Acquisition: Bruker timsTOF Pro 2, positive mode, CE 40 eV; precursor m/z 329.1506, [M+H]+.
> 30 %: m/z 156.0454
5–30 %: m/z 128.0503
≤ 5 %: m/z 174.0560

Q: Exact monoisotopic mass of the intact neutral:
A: 328.1423
Q: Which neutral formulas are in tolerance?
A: C15H21FN2O5 (-0.4 ppm), C18H20N2O4 (+3.1 ppm), C12H21N6O3P (+6.2 ppm), C13H18F2N6O2 (-7.9 ppm), C15H30ClFS2 (-8.6 ppm); 50 CHNOPSFCl formulas within 10 ppm
Q: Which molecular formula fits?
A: C18H20N2O4
Q: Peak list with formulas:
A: 156.0454 C10H6NO+, 128.0503 C9H6N+
Q: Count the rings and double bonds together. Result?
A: 10
Q: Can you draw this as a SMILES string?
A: COCC1(C(=O)O)CCCN(C(=O)c2cccc3cccnc23)C1
